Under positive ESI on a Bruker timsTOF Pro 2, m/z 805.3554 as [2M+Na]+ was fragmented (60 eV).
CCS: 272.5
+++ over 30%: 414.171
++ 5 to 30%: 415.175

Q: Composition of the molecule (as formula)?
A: C19H23F2N5O2
Q: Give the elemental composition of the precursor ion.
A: C38H46F4N10NaO4+
